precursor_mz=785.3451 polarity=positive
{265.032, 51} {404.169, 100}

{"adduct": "[2M+Na]+", "formula": "C18H22F3N5O", "smiles": "O=C(NCc1nnc2ccc(C(F)(F)F)cn12)N1CCCC12CCCCC2", "instrument": "Bruker timsTOF Pro 2", "collision_energy": "60 eV", "ccs": "272.5"}
